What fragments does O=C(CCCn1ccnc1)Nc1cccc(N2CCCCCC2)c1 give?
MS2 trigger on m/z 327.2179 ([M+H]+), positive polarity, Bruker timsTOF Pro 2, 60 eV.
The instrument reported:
moz: 77.0390 | abundance: 17 / moz: 91.0547 | abundance: 26 / moz: 93.0576 | abundance: 16 / moz: 106.0666 | abundance: 24 / moz: 117.0578 | abundance: 26 / moz: 118.0662 | abundance: 52 / moz: 119.0738 | abundance: 20 / moz: 120.0814 | abundance: 22 / moz: 121.0765 | abundance: 33 / moz: 130.0666 | abundance: 16 / moz: 132.0810 | abundance: 35 / moz: 133.0771 | abundance: 14 / moz: 144.0823 | abundance: 19 / moz: 146.0978 | abundance: 21 / moz: 147.0920 | abundance: 18 / moz: 161.1087 | abundance: 28 / moz: 174.1279 | abundance: 80 / moz: 189.1401 | abundance: 34 / moz: 191.1547 | abundance: 67 / moz: 203.1544 | abundance: 100.
Collision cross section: 183.2
